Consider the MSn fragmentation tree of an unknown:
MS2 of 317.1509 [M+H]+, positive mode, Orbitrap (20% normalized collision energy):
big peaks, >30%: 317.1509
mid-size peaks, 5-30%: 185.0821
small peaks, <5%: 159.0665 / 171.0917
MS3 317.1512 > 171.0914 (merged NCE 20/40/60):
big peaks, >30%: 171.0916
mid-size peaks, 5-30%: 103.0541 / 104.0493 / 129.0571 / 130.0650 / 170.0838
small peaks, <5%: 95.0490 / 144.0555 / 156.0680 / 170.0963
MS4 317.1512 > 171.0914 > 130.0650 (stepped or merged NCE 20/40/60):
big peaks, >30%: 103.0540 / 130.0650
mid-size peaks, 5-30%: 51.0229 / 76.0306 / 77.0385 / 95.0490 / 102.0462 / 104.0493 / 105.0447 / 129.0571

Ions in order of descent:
C18H17N6+ -(C7H6N4)-> C11H11N2+ -(C2H3N)-> C9H8N+
Formula	C18H16N6
Smiles	Cc1nc2ccccc2n1C1CN(c2ncnc3ncccc23)C1
